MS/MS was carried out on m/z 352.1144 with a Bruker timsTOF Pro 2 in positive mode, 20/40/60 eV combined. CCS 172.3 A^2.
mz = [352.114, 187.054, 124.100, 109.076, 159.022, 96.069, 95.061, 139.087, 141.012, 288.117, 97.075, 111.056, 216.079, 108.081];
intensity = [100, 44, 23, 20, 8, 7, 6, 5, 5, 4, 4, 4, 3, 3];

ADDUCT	[M+H]+
NEUTRAL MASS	351.1064
PRECURSOR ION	C13H20F2N3O4S+
FRAGMENTS	288.117 C12H19FN3O2S+; 187.054 C7H11N2O2S+; 159.022 C5H7N2O2S+; 141.012 C5H5N2OS+; 124.100 C7H12N2+; 109.076 C6H9N2+; 96.069 C5H8N2+; 95.061 C5H7N2+
FORMULA	C13H19F2N3O4S
RDBE	5
GROUPS	carboxylic acid; sulfonamide; piperidine; pyrazole
SMILES	CCn1nc(C)c(S(=O)(=O)N2CCC(C(=O)O)C(F)(F)C2)c1C
